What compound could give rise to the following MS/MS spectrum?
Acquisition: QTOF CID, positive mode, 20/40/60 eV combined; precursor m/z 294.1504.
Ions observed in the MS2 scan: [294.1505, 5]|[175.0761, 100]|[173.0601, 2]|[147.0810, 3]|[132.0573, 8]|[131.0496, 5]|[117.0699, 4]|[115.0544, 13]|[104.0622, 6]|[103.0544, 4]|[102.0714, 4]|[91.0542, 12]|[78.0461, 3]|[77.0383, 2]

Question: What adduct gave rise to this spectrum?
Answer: [M+H]+
Question: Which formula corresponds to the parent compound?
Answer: C16H20FNO3
Question: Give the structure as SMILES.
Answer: COc1ccc(C(=O)N2CC(F)CC2CO)cc1C1CC1
Question: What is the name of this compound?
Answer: [(2S,4S)-1-(3-cyclopropyl-4-methoxybenzoyl)-4-fluoropyrrolidin-2-yl]methanol
